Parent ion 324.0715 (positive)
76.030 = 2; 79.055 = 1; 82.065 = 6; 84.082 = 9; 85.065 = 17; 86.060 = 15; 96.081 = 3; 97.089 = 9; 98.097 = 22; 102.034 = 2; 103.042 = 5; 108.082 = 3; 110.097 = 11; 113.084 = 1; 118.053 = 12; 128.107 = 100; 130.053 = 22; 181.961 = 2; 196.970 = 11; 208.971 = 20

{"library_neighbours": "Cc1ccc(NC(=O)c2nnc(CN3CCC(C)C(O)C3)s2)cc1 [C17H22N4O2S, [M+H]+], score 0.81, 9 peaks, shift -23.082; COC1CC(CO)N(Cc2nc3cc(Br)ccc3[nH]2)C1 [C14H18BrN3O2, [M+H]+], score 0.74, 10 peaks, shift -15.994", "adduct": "[M+H]+", "neutral_mass": "323.0633", "formula": "C14H18BrN3O", "smiles": "C(c1nc2cc(Br)ccc2[nH]1)N1CCC(C)C(O)C1", "name": "1-[(5-bromo-1H-1,3-benzodiazol-2-yl)methyl]-4-methylpiperidin-3-ol", "instrument": "Bruker timsTOF Pro 2", "collision_energy": "60 eV", "ccs": "168.7"}
